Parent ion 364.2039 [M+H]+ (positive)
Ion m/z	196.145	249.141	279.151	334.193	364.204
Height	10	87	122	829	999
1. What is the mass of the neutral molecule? 363.1958
2. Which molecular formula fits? C19H26FN3O3
3. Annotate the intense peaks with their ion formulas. 334.193 C18H25FN3O2+, 279.151 C15H20FN2O2+, 249.141 C14H18FN2O+
4. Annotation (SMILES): CC(C(=O)NC1CC1)N1CCN(Cc2cc(F)cc3c2OCOC3)CC1
5. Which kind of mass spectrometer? Bruker timsTOF Pro 2
6. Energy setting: 20 eV
7. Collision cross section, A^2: 184.5
